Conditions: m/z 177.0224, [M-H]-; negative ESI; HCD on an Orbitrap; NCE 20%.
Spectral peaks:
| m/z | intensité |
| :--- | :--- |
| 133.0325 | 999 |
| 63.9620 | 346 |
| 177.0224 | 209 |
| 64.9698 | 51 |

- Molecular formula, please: C6H10O4S
- Major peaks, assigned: 133.0325 C5H9O2S-, 64.9698 HO2S-, 63.9620 O2S-
- Resolved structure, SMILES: O=C(O)C1CCCS(=O)(=O)C1
